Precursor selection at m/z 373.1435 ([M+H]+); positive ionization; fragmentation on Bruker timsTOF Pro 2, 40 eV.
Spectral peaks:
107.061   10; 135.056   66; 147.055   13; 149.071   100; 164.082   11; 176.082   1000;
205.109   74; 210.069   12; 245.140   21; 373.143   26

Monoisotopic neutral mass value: 372.1353
Looking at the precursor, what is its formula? C19H22ClN4O2+
Dominant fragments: 205.109 C10H13N4O+; 176.082 C9H10N3O+; 149.071 C8H9N2O+
Formula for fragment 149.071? C8H9N2O+
Which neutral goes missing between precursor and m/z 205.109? C9H9ClO
Neutral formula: C19H21ClN4O2
Unsaturation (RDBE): 11
Functional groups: tertiary amine; aniline nitrogen; benzene ring; pyrrolidine; furan; pyrimidine; aryl chloride
Q: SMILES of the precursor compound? Cc1oc2nc(CN3CCC(Oc4cccc(Cl)c4)C3)nc(N)c2c1C
